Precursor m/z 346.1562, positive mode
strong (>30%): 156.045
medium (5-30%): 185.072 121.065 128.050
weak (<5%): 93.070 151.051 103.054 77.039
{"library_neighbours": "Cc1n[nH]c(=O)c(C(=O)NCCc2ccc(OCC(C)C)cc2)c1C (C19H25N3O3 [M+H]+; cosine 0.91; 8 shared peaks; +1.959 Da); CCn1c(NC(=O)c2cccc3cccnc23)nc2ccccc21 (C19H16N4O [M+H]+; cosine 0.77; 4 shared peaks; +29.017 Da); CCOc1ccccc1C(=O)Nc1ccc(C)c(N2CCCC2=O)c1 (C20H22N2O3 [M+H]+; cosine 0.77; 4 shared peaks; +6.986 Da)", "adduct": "[M+H]+", "candidate_formulas": "C13H21ClFN7O (+2.6 ppm), C21H19N3O2 (+3.5 ppm), C10H19N9O5 (-5.8 ppm), C18H20F5N (-7.7 ppm), C15H24FN3O3S (-9.6 ppm); 58 CHNOPSFCl formulas within 10 ppm", "formula": "C21H19N3O2", "rdbe": "14", "smiles": "O=C(NCC(=O)N1CCCc2ccccc21)c1cccc2cccnc12", "instrument": "Bruker timsTOF Pro 2", "collision_energy": "40 eV", "ccs": "186.2"}
